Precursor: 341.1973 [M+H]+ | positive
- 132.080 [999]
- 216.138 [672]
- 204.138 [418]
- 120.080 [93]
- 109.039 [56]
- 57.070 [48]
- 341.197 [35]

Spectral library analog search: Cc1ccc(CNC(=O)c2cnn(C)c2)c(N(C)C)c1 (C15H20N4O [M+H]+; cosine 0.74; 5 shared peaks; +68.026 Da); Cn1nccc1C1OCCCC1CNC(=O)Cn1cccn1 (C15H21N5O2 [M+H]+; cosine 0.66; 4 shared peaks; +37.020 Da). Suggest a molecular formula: C19H24N4O2. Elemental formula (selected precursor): C19H25N4O2+. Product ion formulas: 216.138 C14H18NO+, 204.138 C13H18NO+, 132.080 C9H10N+, 120.080 C8H10N+, 109.039 C5H5N2O+. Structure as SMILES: CC(C)CC(=O)N1CCc2cc(CNC(=O)c3ccnn3C)ccc21. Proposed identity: 1-METHYL-N-{[1-(3-METHYLBUTANOYL)-2,3-DIHYDRO-1H-INDOL-5-YL]METHYL}-1H-PYRAZOLE-5-CARBOXAMIDE. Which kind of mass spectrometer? Orbitrap ID-X. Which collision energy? merged NCE 15/20/60.
